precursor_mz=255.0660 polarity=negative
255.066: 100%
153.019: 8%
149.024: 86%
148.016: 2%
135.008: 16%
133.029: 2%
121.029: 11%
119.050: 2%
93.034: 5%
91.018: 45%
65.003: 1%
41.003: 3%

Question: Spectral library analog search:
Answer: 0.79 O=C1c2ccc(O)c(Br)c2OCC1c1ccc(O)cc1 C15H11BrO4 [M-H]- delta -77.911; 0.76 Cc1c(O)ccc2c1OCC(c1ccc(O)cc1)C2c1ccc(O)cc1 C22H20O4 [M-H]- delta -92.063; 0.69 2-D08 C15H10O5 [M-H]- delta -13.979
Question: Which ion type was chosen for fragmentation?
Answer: [M-H]-
Question: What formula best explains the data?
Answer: C15H12O4
Question: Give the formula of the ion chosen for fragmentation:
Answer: C15H11O4-
Question: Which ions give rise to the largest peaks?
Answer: 149.024 C8H5O3-, 135.008 C7H3O3-, 121.029 C7H5O2-, 93.034 C6H5O-, 91.018 C6H3O-
Question: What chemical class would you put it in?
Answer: Phenylpropanoids and polyketides > Isoflavonoids > Isoflavans
Question: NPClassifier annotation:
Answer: Shikimates and Phenylpropanoids; Isoflavonoids
Question: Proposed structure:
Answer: O=C1c2ccc(O)cc2OCC1c1ccc(O)cc1
Question: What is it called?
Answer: s-dihydrodaidzein
Question: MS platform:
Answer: Orbitrap ID-X
Question: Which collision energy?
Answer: stepped or merged NCE 20/45/60
